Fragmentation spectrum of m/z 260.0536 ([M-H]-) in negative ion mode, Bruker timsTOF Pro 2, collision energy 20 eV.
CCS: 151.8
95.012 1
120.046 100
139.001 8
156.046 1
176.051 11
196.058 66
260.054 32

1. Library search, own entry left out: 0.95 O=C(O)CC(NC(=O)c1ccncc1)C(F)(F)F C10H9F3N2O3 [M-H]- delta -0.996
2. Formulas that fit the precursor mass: C9H15N3O2S2 (+1.2 ppm), C11H10F3NO3 (-1.5 ppm), C8H11N3O7 (+4.5 ppm), C14H12FNOS (-5.7 ppm); 28 CHNOPSFCl formulas within 10 ppm
3. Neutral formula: C11H10F3NO3
4. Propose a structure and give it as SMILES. O=C(O)CC(NC(=O)c1ccccc1)C(F)(F)F
